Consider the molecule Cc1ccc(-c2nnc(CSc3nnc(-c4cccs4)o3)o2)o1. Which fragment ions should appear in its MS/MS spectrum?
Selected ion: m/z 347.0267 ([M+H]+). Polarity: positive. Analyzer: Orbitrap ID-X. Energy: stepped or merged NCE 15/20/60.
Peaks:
Faint, 0-5%: 287.0597, 195.0222, 146.0447, 95.0487, 79.0539
Moderate, 5-30%: 347.0261, 107.0489
Intense, 30-100%: 163.0501, 109.0281
